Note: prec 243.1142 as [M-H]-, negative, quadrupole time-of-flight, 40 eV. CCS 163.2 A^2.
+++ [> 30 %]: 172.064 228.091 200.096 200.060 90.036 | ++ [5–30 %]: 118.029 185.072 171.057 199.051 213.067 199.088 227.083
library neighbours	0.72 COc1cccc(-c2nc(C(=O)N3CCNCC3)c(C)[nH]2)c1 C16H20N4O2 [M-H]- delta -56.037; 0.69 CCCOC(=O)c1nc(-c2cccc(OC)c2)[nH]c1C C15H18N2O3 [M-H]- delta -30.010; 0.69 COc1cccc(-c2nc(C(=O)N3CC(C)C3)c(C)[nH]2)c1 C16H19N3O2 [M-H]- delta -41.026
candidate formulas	C14H16N2O2 (+1.2 ppm), C7H16N8S (-1.6 ppm), C9H19F3N2S (-2.6 ppm), C9H17ClN6 (+4.7 ppm), C13H21ClO2 (-6.3 ppm); 12 CHNOPSFCl formulas within 10 ppm
formula	C14H16N2O2
precursor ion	C14H15N2O2-
smiles	CCCc1cc(=O)[nH]c(-c2cccc(OC)c2)n1
